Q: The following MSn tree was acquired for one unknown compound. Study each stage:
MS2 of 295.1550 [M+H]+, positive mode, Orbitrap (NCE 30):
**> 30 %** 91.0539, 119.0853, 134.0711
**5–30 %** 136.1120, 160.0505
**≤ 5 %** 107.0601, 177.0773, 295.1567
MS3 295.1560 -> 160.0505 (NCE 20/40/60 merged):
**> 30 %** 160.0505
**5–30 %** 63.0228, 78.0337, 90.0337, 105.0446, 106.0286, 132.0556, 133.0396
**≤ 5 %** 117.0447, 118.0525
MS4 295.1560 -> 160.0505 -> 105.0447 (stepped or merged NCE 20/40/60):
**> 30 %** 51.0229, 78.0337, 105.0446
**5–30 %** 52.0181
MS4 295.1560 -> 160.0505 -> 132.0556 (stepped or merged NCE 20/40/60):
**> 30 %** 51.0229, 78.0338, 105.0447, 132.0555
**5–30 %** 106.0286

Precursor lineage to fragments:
C17H19N4O+ -(C9H13N)-> C8H6N3O+ -(C2HNO)-> C6H5N2+
C17H19N4O+ -(C9H13N)-> C8H6N3O+ -(CO)-> C7H6N3+
Deduce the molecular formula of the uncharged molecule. C17H18N4O. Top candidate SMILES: CC(CNC(=O)Nc1ccc2[nH]ncc2c1)c1ccccc1.
